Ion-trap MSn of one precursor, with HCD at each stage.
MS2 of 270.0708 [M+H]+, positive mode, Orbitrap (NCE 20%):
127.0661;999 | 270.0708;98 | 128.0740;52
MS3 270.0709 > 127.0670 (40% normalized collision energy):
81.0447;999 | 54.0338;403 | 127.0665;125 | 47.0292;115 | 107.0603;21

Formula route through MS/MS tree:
C11H13FN3O2S+ -(C5H5NO2S)-> C6H8FN2+
Q: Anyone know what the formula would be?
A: C11H12FN3O2S
Q: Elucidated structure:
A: O=S(=O)(Cc1cnn(CCF)c1)c1ccccn1
